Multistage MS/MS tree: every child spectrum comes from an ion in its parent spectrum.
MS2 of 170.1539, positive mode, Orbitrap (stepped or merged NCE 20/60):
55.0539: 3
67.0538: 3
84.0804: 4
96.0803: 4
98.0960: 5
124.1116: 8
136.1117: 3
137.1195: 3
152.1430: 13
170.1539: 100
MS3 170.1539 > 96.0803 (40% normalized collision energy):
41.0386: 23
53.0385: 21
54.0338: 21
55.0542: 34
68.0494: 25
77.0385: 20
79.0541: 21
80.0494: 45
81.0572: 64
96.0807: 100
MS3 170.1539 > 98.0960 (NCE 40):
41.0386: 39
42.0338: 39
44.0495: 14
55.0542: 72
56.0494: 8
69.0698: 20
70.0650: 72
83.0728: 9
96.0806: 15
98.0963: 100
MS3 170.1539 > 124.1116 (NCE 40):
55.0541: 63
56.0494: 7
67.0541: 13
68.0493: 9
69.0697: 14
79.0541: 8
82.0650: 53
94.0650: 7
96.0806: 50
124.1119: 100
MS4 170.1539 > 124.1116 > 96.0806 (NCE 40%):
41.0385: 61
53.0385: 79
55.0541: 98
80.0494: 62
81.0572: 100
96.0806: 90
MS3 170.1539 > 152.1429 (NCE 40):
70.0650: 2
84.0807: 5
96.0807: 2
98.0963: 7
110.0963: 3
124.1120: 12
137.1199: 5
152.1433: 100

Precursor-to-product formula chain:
C10H20NO+ -(C4H10O)-> C6H10N+
C10H20NO+ -(C4H8O)-> C6H12N+
C10H20NO+ -(C2H6O)-> C8H14N+ -(C2H4)-> C6H10N+
C10H20NO+ -(H2O)-> C10H18N+
adduct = [M+H]+
formula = C10H19NO
class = Lupin alkaloids
np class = Alkaloids; Lysine alkaloids; Quinolizidine alkaloids
smiles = OCC1CCCN2CCCCC12
name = Lupinine
main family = Fabaceae
